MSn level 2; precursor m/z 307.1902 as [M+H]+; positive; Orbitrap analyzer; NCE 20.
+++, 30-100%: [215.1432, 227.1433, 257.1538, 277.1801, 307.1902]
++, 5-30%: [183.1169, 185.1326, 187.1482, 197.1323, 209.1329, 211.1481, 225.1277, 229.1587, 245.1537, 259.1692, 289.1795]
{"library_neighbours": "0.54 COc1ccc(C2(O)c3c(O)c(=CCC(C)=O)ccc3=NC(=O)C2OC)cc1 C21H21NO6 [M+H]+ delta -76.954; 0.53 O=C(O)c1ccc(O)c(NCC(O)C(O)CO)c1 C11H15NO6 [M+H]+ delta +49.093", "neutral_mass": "306.1831", "formula": "C18H26O4", "precursor_ion": "C18H27O4+", "fragments": "277.1801 C17H25O3+, 227.1433 C16H19O+, 215.1432 C15H19O+", "neutral_losses": "CH2O (formaldehyde) to 277.1801", "smiles": "CC1=CC(=O)C23COCC2CCCC3C1(C)CCC(=O)OC"}
